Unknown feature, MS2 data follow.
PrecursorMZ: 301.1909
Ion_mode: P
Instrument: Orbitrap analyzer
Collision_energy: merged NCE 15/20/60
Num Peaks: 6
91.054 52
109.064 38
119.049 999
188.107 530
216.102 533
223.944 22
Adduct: [M+H]+
Formula: C18H24N2O2
Smiles: Cc1ccc(C(=O)N2CCCC2C(=O)NC2CCCC2)cc1
